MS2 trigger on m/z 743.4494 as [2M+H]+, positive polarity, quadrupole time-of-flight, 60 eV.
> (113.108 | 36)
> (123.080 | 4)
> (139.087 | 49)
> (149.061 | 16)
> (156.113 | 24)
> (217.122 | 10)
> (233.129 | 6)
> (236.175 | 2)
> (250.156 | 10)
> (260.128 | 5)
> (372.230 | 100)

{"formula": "C21H29N3O3", "fragments": "372.230 C21H30N3O3+; 260.128 C15H18NO3+; 233.129 C13H17N2O2+; 217.122 C14H17O2+; 156.113 C7H14N3O+; 149.061 C9H9O2+; 139.087 C7H11N2O+; 113.108 C6H13N2+", "smiles": "O=C(NCC1(c2ccc3c(c2)OCCO3)CCCC1)N1CC2CCC1CN2"}
